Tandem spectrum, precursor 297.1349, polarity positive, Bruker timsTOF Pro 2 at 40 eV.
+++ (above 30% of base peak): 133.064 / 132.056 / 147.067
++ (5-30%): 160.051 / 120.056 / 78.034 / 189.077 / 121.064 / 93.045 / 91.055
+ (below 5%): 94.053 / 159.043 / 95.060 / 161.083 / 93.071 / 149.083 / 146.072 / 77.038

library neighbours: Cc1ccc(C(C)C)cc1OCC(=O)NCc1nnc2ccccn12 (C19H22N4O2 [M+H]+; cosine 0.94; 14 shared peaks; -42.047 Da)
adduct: [M+H]+
formula: C16H16N4O2
fragments: 189.077 C9H9N4O+; 160.051 C8H6N3O+; 147.067 C7H7N4+; 133.064 C9H9O+; 132.056 C7H6N3+; 121.064 C8H9O+; 120.056 C6H6N3+; 91.055 C7H7+
groups: amide, benzene ring, pyridine
smiles: c1cccn2c(CNC(=O)COc3cccc(C)c3)nnc12
